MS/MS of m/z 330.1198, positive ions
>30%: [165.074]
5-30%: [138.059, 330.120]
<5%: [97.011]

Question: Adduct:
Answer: [M+H]+
Question: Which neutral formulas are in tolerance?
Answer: C15H21ClFN3S (-1.1 ppm), C15H23NO3S2 (+1.8 ppm), C13H20FN5S2 (-5.7 ppm), C15H20FNO4S (+8.6 ppm); 54 CHNOPSFCl formulas within 10 ppm
Question: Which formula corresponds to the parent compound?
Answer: C15H23NO3S2
Question: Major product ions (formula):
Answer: 165.074 C10H13S+; 138.059 C4H12NO2S+; 97.011 C5H5S+
Question: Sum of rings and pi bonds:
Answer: 5
Question: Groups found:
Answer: amide, sulfone, thiophene
Question: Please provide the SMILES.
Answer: c1csc(C2(C(=O)NCCCS(C)(=O)=O)CCCCC2)c1
Question: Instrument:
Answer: Bruker timsTOF Pro 2
Question: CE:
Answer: 20 eV
Question: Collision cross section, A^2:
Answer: 172.0
